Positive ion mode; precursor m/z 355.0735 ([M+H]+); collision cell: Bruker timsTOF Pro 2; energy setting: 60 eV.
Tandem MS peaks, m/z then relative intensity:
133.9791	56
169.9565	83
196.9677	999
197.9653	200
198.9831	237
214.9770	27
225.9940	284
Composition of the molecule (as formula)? C15H16Cl2N4O2
Main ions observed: 225.9940 C9H6Cl2N3+, 198.9831 C8H5Cl2N2+, 196.9677 C8H3Cl2N2+
Which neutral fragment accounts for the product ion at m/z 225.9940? C6H11NO2
Tentative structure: NC(=O)C1(CNc2cnc3cc(Cl)c(Cl)cc3n2)CCOCC1
